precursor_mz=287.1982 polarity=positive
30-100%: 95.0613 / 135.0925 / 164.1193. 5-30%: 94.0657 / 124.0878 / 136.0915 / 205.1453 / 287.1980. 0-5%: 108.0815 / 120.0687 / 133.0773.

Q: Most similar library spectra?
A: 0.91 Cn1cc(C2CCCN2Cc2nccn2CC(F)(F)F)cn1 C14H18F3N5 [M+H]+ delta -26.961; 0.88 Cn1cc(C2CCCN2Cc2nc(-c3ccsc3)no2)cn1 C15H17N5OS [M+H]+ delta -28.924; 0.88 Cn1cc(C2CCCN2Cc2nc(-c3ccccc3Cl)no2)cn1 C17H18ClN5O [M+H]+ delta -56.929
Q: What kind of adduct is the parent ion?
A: [M+H]+
Q: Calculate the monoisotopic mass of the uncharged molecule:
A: 286.1906
Q: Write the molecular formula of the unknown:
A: C15H22N6
Q: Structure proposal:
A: Cc1nnc(CN2CCCC2c2cnn(C)c2)n1C1CC1
Q: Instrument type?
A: Bruker timsTOF Pro 2
Q: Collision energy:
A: stepped 20/40/60 eV
Q: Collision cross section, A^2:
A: 238.6
